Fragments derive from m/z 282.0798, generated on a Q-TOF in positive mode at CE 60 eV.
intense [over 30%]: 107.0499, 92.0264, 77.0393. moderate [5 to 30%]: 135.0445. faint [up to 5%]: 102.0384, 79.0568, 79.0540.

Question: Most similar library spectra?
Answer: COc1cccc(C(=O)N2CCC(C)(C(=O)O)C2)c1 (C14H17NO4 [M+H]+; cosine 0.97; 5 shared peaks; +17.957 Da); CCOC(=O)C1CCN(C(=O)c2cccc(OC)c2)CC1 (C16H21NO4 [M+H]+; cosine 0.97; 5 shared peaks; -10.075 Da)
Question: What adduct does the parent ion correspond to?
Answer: [M+H]+
Question: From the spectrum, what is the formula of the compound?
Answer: C13H15NO4S
Question: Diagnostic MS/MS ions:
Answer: 135.0445 = methylenedioxybenzyl or methoxybenzoyl, 77.0393 = phenyl
Question: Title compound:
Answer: 3-(3-methoxybenzamido)thiolane-3-carboxylic acid
Question: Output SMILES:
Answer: O(C)c1cccc(C(=O)NC2(C(=O)O)CCSC2)c1
